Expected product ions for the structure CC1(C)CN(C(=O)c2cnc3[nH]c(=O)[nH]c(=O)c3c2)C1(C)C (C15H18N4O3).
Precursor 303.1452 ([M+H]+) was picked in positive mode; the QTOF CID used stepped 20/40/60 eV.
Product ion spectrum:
major, > 30 %: [147.020 190.025]
moderate, 5–30 %: [79.030 119.025 156.103 219.051 303.146]
minor, ≤ 5 %: [110.096 162.029 184.133]
